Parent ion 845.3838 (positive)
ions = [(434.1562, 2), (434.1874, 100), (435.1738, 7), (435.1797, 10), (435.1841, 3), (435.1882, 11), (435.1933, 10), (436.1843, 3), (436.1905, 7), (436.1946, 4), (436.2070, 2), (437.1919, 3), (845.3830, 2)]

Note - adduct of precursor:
[2M+Na]+
Formula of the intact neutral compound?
C23H26FN3O3
MS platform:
Bruker timsTOF Pro 2
Collision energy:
20 eV
CCS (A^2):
277.1
